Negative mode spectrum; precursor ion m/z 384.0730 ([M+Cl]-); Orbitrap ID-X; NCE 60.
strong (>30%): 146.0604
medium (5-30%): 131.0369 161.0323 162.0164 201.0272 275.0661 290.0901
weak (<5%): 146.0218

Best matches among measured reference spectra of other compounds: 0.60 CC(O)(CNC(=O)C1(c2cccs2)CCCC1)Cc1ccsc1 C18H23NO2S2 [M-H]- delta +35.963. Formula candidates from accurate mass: C15H11N9O2 (+0.1 ppm), C17H14F3N3O2 (-0.6 ppm), C12H12FN9O3 (-3.2 ppm), C20H16FN3S (-3.7 ppm); 44 CHNOPSFCl formulas within 5 ppm. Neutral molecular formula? C17H14F3N3O2. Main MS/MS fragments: 290.0901 C15H11F3N3-, 146.0218 C6H3F3N-. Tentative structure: c1(NC(=O)COc2cccc3c2ccn3C)ccc(C(F)(F)F)nc1. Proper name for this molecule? EiM08-38345.
